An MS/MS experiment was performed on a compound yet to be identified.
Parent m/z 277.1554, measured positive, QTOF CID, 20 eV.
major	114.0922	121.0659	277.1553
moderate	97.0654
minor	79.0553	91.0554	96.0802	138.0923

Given [M+H]+, one obtains M = 277.1554 - 1.0073 = 276.1481 Da.
14 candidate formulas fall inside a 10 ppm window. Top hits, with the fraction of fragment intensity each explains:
C8H20N8OS +0.2 ppm, 99%
C12H21FN2O4 -1.5 ppm, 50%
C15H20N2O3 +2.6 ppm, 99%
C9H21N6O2P +6.4 ppm, 99%
C8H17FN8O2 +8.2 ppm, 99%
Tied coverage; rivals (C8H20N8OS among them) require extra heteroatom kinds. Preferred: C15H20N2O3, +2.6 ppm, RDBE 7.
Assign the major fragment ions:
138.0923 C8H12NO+, loss of C7H9NO2
121.0659 C8H9O+, loss of C7H12N2O2
114.0922 C6H12NO+, loss of C9H9NO2
97.0654 C6H9O+, loss of C9H12N2O2
79.0553 C6H7+, loss of C9H14N2O3
It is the C15H20N2O3 compound drawn as COc1cccc(CNC(=O)NC2CC3CCC2O3)c1.
